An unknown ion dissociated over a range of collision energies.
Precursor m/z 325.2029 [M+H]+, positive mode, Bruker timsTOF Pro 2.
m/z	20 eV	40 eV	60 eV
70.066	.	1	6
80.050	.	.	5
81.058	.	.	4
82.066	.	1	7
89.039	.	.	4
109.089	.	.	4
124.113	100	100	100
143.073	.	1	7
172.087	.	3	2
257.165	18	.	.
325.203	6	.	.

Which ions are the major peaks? 257.165 C16H21N2O+; 124.113 C8H14N+
Neutral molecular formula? C19H24N4O
What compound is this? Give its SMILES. O=C(Nc1ccc(Cn2cccn2)cc1)C(C1CC1)N1CCCC1
